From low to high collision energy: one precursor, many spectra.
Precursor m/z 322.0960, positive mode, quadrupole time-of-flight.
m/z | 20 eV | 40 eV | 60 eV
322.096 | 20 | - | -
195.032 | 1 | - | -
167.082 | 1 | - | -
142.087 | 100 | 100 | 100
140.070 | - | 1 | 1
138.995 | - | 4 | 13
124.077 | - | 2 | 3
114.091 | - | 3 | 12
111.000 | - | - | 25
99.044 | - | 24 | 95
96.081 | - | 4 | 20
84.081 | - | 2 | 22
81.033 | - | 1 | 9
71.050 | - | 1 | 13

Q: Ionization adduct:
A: [M+H]+
Q: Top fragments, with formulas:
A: 142.087 C7H12NO2+; 114.091 C6H12NO+; 111.000 C6H4Cl+; 99.044 C5H7O2+; 96.081 C6H10N+; 84.081 C5H10N+; 71.050 C4H7O+
Q: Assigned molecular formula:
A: C15H16ClN3O3
Q: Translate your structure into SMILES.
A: O=C(O)C1CCCN(Cc2noc(-c3cccc(Cl)c3)n2)C1
